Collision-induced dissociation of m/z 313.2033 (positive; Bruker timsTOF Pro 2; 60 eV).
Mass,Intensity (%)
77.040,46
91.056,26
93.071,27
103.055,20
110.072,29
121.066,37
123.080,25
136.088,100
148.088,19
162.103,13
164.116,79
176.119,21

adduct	[M+H]+
neutral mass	312.1950
candidate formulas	C16H29N2O2P (-2.1 ppm), C18H24N4O (+3.2 ppm), C15H30F2O2S (+8.2 ppm); 18 CHNOPSFCl formulas within 10 ppm
formula	C18H24N4O
precursor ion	C18H25N4O+
fragments	136.088 C7H10N3+, 121.066 C8H9O+, 110.072 C5H8N3+, 93.071 C7H9+, 77.040 C6H5+
diagnostic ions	77.040 = phenyl
smiles	c1ccc(OCCN2CCCC(c3nnc4n3CCC4)C2)cc1
